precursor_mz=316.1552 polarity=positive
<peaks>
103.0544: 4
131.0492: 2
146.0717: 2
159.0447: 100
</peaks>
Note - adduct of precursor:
[M+H]+
Best-fit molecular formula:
C18H21NO4
Which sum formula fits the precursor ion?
C18H22NO4+
What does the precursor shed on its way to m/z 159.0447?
C8H15NO2
Candidate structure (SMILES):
Cc1oc2ccccc2c1C(=O)NC1CC(O)C12CCOCC2
Instrument:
Bruker timsTOF Pro 2
CE:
40 eV
Collision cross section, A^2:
172.3
